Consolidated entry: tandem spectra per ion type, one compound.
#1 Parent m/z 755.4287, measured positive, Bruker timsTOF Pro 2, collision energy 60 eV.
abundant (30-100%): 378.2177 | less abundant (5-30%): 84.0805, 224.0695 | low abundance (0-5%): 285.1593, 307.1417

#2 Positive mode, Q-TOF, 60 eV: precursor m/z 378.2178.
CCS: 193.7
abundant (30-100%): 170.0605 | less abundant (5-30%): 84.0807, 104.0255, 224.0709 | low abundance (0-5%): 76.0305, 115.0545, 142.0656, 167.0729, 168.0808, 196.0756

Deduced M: 377.2107 from 755.4287 as [2M+H]+, 377.2105 from 378.2178 as [M+H]+.
Formula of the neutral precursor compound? C23H27N3O2. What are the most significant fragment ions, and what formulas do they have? from the [2M+H]+ precursor, 378.2177 C23H28N3O2+, 224.0695 C14H10NO2+, 84.0805 C5H10N+. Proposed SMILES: O=C(Nc1ccccc1)c1cccc(C(=O)N2CCC(CN3CCCC3)C2)c1. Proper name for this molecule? N-phenyl-3-{3-[(pyrrolidin-1-yl)methyl]pyrrolidine-1-carbonyl}benzamide.
